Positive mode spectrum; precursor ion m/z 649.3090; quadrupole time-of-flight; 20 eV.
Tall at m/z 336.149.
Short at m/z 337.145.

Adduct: [2M+Na]+
Formula: C15H21F2N3O2
Fragments: 336.149 C15H21F2N3NaO2+
